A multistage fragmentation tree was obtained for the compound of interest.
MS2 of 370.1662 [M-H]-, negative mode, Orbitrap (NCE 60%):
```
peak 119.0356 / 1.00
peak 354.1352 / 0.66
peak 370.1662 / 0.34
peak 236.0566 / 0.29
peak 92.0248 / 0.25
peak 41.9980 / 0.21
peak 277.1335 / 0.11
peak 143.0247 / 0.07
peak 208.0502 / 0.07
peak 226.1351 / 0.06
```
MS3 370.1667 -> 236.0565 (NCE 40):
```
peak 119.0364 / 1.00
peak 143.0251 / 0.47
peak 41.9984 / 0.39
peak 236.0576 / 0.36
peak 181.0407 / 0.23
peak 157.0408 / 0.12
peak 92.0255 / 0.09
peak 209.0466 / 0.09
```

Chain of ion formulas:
C22H20N5O- -(C10H14)-> C12H6N5O-
FORMULA: C22H21N5O
SMILES: N(C(=O)c1ccc(C(C)(C)C)cc1)c1cccc(-c2ccc3nncn3n2)c1
